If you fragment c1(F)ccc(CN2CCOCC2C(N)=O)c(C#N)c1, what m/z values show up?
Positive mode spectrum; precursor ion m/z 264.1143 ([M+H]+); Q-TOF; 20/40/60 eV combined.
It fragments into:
[264.115,3]
[219.093,80]
[191.061,3]
[134.040,100]
[107.029,27]
[85.052,4]
CCS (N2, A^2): 155.5
